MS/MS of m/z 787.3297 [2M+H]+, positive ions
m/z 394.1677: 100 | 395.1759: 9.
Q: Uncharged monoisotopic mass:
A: 393.1601
Q: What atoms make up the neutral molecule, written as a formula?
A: C21H20FN5O2
Q: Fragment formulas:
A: 394.1677 C21H21FN5O2+
Q: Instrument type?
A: Bruker timsTOF Pro 2
Q: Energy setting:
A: 20 eV
